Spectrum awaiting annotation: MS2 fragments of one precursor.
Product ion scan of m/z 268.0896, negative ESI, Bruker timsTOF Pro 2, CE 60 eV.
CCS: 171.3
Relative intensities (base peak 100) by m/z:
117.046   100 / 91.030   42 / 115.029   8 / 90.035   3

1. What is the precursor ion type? [M-H]-
2. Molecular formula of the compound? C15H12FN3O
3. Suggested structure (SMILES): c1c(F)ccc(NC(=O)c2ccc3nccn3c2)c1C
